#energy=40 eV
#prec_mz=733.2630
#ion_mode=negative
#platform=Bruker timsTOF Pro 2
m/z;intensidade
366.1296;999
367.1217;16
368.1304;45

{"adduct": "[2M-H]-", "neutral_mass": "367.1366", "formula": "C17H22FN3O3S"}
